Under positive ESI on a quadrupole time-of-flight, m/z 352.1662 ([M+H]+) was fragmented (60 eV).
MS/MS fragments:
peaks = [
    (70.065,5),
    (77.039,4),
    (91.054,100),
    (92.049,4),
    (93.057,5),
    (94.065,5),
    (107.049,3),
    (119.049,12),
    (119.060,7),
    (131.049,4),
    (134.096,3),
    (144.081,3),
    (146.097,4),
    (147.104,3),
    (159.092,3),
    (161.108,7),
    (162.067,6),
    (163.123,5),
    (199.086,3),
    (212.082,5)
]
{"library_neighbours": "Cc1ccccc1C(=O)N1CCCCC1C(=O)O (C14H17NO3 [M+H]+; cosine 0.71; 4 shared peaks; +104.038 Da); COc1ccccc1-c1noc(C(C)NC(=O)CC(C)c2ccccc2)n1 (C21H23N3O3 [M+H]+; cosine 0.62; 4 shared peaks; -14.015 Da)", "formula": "C20H21N3O3", "precursor_ion": "C20H22N3O3+", "smiles": "c1c(C(N)=O)ccc(N2CCCC2)c1NC(=O)C1Cc2ccccc2O1"}
